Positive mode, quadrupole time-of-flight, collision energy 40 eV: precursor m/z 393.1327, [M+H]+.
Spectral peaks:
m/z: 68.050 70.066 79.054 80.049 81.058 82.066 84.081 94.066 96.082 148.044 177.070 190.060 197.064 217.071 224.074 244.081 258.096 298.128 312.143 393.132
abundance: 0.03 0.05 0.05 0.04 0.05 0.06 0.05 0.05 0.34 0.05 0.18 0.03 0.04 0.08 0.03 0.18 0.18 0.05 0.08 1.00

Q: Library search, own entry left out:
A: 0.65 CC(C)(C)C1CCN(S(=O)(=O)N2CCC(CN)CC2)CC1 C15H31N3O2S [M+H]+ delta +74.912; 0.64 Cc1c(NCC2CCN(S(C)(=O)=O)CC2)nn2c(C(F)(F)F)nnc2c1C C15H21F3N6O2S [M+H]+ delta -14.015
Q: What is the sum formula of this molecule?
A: C14H19F3N6O2S
Q: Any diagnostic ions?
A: 84.081 = tetrahydropyridinium (piperidine type)
Q: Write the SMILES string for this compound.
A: Cc1c(N2CCC(CS(N)(=O)=O)CC2)nn2c(C(F)(F)F)nnc2c1C
